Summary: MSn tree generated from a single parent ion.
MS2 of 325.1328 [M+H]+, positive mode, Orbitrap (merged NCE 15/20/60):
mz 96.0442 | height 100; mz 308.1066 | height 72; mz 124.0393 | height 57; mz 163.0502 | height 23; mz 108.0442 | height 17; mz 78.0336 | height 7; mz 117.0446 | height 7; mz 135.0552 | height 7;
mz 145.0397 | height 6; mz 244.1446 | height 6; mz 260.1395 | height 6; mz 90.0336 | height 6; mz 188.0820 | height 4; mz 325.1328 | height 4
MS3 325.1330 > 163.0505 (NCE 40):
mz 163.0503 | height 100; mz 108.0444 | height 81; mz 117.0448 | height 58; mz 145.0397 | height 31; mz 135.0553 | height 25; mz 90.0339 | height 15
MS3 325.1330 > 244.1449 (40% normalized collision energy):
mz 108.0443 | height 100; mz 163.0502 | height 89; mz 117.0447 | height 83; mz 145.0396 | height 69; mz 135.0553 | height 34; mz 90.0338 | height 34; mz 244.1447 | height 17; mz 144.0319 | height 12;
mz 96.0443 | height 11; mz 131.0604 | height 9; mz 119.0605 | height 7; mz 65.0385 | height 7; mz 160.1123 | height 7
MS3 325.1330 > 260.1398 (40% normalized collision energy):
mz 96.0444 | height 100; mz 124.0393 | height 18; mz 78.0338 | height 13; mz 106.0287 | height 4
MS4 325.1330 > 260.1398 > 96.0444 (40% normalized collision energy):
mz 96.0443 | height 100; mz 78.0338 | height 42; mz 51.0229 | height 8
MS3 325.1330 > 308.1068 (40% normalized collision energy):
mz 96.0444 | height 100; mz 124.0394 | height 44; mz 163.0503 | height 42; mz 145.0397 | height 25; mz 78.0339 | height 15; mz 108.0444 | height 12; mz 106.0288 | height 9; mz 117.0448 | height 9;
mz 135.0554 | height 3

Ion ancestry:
C14H21N4O3S+ -(H3NO2S)-> C14H18N3O+
C14H21N4O3S+ -(H3N)-> C14H18N3O3S+
Best-fit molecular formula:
C14H20N4O3S
Candidate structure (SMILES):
CC(C)CCN(C)C(=O)c1nc(S(N)(=O)=O)c2ccccn12
